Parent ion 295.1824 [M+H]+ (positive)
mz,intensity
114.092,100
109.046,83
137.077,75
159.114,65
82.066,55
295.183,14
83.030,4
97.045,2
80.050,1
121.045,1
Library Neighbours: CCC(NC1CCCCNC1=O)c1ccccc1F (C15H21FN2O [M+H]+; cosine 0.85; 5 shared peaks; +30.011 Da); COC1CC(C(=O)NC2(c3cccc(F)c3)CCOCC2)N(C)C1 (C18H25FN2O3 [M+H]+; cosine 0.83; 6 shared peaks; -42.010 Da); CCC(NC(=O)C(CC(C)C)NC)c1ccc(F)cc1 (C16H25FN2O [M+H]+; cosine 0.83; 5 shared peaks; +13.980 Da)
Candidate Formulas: C18H27ClO (+0.3 ppm), C16H23FN2O2 (+2.6 ppm), C15H28ClFO2 (-3.6 ppm), C11H24ClFN6 (+5.5 ppm); 14 CHNOPSFCl formulas within 10 ppm
Formula: C16H23FN2O2
Smiles: COC1CC(C(=O)NC(C)(C)c2ccc(F)cc2)N(C)C1
Instrument: Bruker timsTOF Pro 2
Collision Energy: 20/40/60 eV combined
Ccs: 170.3
